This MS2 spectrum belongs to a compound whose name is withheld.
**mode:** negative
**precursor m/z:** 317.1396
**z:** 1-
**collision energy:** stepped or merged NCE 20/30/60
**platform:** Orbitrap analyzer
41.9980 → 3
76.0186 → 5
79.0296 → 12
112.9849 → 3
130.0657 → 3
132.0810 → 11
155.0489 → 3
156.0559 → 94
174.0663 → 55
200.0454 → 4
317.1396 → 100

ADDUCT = [M-H]-
FORMULA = C19H18N4O
SMILES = Cc1ccc(CNC(=O)c2ccc(-c3cncnc3)nc2)cc1C
NAME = N-[(3,4-DIMETHYLPHENYL)METHYL]-6-(PYRIMIDIN-5-YL)PYRIDINE-3-CARBOXAMIDE
